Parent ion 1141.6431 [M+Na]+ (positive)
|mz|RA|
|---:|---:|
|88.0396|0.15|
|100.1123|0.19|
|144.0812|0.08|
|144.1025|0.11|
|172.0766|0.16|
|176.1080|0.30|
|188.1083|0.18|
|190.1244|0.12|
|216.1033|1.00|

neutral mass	1118.6515
formula	C60H90N6O14
fragments	176.1080 C11H14NO+, 144.0812 C10H10N+
class	Organic acids and derivatives > Peptidomimetics > Depsipeptides
smiles	CC(C)CC1C(=O)OC(Cc2ccc(N3CCOCC3)cc2)C(=O)N(C)C(CC(C)C)C(=O)OC(C)C(=O)N(C)C(CC(C)C)C(=O)OC(Cc2ccc(N3CCOCC3)cc2)C(=O)N(C)C(CC(C)C)C(=O)OC(C)C(=O)N1C
name	Emodepside
instrument	Orbitrap ID-X
collision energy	NCE 60
